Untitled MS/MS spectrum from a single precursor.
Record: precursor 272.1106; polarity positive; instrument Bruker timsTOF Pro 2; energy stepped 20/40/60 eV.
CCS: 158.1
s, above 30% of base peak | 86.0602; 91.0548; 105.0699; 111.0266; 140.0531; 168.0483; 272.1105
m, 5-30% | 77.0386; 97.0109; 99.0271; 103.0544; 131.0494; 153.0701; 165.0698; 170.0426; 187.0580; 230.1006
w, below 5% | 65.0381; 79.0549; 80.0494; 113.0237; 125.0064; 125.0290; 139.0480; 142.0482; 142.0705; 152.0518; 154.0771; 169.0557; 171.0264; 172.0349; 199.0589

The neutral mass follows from [M+H-NH3]+ as 272.1106 + 16.0193 = 288.1299 Da.
My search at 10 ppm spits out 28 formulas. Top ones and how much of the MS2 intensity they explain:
C16H20N2OS +0.8 ppm, 96%
C13H21FN2O2S -3.1 ppm, 91%
C9H17FN8S +6.2 ppm, 88%
Consensus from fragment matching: C16H20N2OS (+0.8 ppm error, RDBE 8).
Observed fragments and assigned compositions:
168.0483 C8H10NOS+, loss of C8H8
140.0531 C7H10NS+, loss of C9H8O
111.0266 C6H7S+, loss of C10H11NO
105.0699 C8H9+, loss of C8H9NOS
91.0548 C7H7+, loss of C9H11NOS; benzyl/tropylium
86.0602 C4H8NO+, loss of C12H10S
77.0386 C6H5+, loss of C10H13NOS; phenyl
Observed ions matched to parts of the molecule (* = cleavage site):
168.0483 *C(=O)N(C)CCc1cccs1
140.0531 *N(C)CCc1cccs1
111.0266 *CCc1cccs1
105.0699 *CC(*)c1ccccc1
These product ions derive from C(Cc1cccs1)N(C)C(=O)CC(N)c1ccccc1, molecular formula C16H20N2OS.
